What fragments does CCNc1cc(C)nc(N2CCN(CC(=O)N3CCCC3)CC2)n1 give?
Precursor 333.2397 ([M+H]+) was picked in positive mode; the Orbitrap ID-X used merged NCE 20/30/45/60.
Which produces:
- 30-100%: 333.240, 179.129
- 5-30%: 234.171, 205.145, 153.113, 151.098
- 0-5%: 177.114, 136.087, 108.055, 84.080, 82.065
